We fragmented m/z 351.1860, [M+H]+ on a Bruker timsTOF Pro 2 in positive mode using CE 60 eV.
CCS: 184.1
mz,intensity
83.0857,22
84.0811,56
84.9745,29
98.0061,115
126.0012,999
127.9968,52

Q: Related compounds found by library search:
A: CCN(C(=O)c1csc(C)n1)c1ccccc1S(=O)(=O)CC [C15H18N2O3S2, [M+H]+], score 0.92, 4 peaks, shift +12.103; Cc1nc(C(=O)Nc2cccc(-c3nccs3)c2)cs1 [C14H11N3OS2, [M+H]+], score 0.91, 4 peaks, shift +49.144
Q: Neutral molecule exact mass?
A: 350.1776
Q: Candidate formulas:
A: C14H27FN4O3S (-0.2 ppm), C14H24F6N2O (-1.6 ppm), C17H26N4O2S (+3.1 ppm), C14H24F2N4O4 (+6.2 ppm), C9H25ClF2N8O2 (+8.6 ppm); 42 CHNOPSFCl formulas within 10 ppm
Q: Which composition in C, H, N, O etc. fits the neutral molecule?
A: C17H26N4O2S
Q: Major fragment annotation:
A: 126.0012 C5H4NOS+; 98.0061 C4H4NS+; 84.0811 C5H10N+
Q: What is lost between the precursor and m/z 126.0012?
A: C12H23N3O
Q: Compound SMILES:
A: Cc1nc(C(=O)N2CCC(NC(=O)NC3CCCCC3)CC2)cs1
